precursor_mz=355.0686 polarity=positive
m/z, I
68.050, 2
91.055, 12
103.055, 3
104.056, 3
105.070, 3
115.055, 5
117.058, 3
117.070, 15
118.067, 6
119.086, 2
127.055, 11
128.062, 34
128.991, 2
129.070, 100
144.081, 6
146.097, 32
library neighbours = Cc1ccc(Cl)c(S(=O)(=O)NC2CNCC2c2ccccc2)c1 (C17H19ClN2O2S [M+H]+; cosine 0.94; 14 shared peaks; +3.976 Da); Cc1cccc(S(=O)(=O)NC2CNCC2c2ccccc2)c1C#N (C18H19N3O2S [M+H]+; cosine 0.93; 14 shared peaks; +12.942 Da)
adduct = [M+H]+
neutral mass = 354.0605
candidate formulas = C16H16ClFN2O2S (+2.3 ppm), C11H17Cl2FN6S (+4.7 ppm), C15H24Cl2OS2 (-9.1 ppm), C14H16ClN4O3P (-10.0 ppm); 145 CHNOPSFCl formulas within 10 ppm
formula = C16H16ClFN2O2S
smiles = c1ccc(C2CNCC2NS(=O)(=O)c2cc(F)cc(Cl)c2)cc1
name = rac-3-chloro-5-fluoro-N-[(3R,4S)-4-phenylpyrrolidin-3-yl]benzene-1-sulfonamide
instrument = Bruker timsTOF Pro 2
collision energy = 40 eV
ccs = 182.4
